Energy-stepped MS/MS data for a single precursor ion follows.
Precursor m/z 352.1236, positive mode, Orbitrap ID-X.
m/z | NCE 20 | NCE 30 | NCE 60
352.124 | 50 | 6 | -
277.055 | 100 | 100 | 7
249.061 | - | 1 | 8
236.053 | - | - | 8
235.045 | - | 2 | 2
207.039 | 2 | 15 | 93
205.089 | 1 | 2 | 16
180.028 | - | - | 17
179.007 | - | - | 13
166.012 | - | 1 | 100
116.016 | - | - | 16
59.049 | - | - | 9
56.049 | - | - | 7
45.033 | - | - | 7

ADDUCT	[M+H]+
FRAGMENTS	277.055 C12H10FN4OS+; 205.089 C10H10FN4+; 116.016 C4H6NOS+
FORMULA	C15H18FN5O2S
SMILES	COCCNC(=O)CSc1nnc2n1CCN2c1ccc(F)cc1
